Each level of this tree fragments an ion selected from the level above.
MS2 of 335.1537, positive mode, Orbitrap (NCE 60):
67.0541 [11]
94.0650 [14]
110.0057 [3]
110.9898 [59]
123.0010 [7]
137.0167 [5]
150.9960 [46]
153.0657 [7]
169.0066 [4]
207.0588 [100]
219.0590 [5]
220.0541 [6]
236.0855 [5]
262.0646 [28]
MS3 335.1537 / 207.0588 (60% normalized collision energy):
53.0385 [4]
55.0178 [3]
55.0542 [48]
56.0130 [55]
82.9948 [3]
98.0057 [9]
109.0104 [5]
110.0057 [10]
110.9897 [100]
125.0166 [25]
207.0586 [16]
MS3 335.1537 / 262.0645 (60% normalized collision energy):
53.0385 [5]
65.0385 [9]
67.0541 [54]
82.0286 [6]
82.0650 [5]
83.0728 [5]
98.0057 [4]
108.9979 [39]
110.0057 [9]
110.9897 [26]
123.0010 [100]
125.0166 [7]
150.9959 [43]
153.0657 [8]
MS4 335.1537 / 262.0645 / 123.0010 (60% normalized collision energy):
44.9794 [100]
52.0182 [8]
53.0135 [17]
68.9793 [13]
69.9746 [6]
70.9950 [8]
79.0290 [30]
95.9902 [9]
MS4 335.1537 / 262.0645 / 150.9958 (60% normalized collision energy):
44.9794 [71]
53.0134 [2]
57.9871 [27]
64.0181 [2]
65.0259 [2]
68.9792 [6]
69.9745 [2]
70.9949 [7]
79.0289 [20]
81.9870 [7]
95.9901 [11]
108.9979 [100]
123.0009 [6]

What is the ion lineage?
C16H23N4O2S+, minus C6H12N2O gives C10H11N2OS+
C16H23N4O2S+, minus C4H11N gives C12H12N3O2S+, minus C7H9NO2 gives C5H3N2S+
C16H23N4O2S+, minus C4H11N gives C12H12N3O2S+, minus C6H9NO gives C6H3N2OS+
Which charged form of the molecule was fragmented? [M+H]+. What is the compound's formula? C16H22N4O2S. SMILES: CC(C)(C)NC(=O)N1CCCC(c2nnc(-c3ccsc3)o2)C1.
